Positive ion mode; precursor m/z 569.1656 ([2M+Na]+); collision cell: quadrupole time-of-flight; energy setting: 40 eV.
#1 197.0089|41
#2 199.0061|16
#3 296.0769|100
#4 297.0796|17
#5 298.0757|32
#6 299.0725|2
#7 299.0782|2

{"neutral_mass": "273.0880", "formula": "C11H16ClN3O3", "precursor_ion": "C22H32Cl2N6NaO6+", "fragments": "296.0769 C11H16ClN3NaO3+", "groups": "carboxylic acid, amide, pyrazole, aryl chloride", "smiles": "Cc1c(Cl)c(C(=O)NC(C(=O)O)C(C)C)nn1C"}
